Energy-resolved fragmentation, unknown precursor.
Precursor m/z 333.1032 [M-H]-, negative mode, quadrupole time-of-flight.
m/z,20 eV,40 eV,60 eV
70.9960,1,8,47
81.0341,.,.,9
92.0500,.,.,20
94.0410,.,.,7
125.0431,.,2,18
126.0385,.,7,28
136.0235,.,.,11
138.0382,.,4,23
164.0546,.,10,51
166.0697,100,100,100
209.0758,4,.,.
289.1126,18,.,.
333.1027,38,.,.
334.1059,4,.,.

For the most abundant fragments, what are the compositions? 289.1126 C14H17N4OS-, 166.0697 C9H12NS-, 164.0546 C9H10NS-, 138.0382 C7H8NS-, 136.0235 C7H6NS-, 126.0385 C6H8NS-
Predicted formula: C15H18N4O3S
Output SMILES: O=C(O)Cn1ccc(NC(=O)Cc2csc(C3CCCC3)n2)n1
